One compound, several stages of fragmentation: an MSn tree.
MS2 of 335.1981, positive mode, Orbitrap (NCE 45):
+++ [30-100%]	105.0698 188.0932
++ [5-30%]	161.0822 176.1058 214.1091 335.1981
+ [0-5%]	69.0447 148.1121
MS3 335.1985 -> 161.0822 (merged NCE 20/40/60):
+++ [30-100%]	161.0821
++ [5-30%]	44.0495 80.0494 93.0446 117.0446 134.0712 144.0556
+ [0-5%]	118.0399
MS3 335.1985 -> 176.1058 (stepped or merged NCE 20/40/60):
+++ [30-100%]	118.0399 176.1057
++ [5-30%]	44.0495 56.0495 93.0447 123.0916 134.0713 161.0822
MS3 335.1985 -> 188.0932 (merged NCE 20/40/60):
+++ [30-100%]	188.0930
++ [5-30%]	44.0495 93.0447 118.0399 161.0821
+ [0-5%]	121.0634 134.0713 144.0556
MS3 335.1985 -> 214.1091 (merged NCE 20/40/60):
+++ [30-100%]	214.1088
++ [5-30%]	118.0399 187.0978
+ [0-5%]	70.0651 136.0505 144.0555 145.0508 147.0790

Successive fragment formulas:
C19H23N6+ -(C11H14N2)-> C8H9N4+
C19H23N6+ -(C10H11N2)-> C9H12N4+
C19H23N6+ -(C10H13N)-> C9H10N5+
C19H23N6+ -(C8H11N)-> C11H12N5+
Ion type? [M+H]+. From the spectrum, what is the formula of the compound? C19H22N6. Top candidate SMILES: N1(c2cc(-n3ccnc3)ncn2)CCN(CCc2ccccc2)CC1.
